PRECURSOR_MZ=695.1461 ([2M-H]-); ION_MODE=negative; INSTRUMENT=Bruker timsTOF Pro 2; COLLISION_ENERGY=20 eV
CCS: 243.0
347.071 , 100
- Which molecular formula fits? C16H16N2O5S
- Equivalents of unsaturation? 10
